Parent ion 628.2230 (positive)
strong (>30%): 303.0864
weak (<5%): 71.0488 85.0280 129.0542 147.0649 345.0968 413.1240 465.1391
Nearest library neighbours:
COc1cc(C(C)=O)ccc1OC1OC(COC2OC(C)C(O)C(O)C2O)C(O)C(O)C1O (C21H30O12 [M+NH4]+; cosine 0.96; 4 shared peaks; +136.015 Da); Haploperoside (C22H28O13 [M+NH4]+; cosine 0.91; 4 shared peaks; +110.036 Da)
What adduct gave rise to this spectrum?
[M+NH4]+
Monoisotopic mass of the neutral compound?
610.1898
Candidate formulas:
C22H27FN10O10 (-0.6 ppm), C22H32F6N4O7S (-0.7 ppm), C22H38ClF6O8P (-0.9 ppm), C28H34O15 (-1.0 ppm), C18H32F6N4O12 (-4.8 ppm); 449 CHNOPSFCl formulas within 5 ppm
MolecularFormula:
C28H34O15
To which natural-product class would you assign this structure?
Shikimates and Phenylpropanoids; Flavonoids; Flavanones
What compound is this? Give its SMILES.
COc1ccc(C2CC(=O)c3c(O)cc(OC4OC(COC5OC(C)C(O)C(O)C5O)C(O)C(O)C4O)cc3O2)cc1O
What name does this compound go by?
hesperidin
Taxa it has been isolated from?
Citrus reticulata, Citrus deliciosa, Citrus unshiu, Citrus maxima and 54 more
Instrument:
Orbitrap ID-X
Which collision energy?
20% (normalized)
